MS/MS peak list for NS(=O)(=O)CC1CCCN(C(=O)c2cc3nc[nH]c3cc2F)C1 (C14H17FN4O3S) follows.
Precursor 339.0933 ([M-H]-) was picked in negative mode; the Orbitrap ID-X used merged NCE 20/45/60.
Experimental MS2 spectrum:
strong (>30%): 339.093 [C14H16FN4O3S-] 79.981 [H2NO2S-]
medium (5-30%): 258.104 [C14H13FN3O-] 61.970 [NOS-] 274.099 78.973 [HNO2S-] 135.036 [C7H4FN2-] 204.057 63.962 [O2S-]
weak (<5%): 170.035 [C9H4N3O-] 134.028 [C4H8NO2S-] 177.070 [C6H13N2O2S-] 275.131 190.041 184.051 [C10H6N3O-] 246.104 [C13H13FN3O-]
